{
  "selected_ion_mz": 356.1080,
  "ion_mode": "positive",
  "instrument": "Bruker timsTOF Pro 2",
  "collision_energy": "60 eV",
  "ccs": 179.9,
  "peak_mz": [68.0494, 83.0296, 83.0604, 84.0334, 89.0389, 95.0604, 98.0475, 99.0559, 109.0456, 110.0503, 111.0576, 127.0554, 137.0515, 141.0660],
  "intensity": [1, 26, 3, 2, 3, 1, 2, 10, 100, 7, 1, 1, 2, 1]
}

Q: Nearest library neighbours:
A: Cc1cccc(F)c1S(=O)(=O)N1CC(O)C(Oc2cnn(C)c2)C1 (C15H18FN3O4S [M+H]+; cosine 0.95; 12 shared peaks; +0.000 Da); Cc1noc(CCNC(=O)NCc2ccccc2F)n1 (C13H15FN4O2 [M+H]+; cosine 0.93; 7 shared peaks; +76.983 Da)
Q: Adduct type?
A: [M+H]+
Q: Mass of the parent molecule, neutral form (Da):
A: 355.1002
Q: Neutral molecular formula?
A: C15H18FN3O4S
Q: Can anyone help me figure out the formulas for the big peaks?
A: 109.0456 C7H6F+, 99.0559 C4H7N2O+, 89.0389 C7H5+, 83.0604 C4H7N2+
Q: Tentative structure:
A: Cc1cc(F)cc(S(=O)(=O)N2CC(O)C(Oc3cnn(C)c3)C2)c1
